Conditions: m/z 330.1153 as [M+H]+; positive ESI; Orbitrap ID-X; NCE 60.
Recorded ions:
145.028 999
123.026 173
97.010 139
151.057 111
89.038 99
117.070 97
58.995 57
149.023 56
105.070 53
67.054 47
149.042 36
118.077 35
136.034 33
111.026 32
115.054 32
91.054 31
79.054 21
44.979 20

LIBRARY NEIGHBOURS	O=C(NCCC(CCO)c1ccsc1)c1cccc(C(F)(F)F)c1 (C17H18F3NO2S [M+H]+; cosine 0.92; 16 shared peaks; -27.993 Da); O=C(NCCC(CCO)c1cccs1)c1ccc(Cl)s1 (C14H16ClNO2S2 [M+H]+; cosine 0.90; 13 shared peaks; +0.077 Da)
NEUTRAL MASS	329.1086
FORMULA	C18H19NO3S
FRAGMENTS	151.057 C9H11S+; 145.028 C9H5O2+; 123.026 C7H7S+; 97.010 C5H5S+; 89.038 C7H5+
SMILES	O=C(NCCC(CCO)c1cccs1)c1cc2ccccc2o1
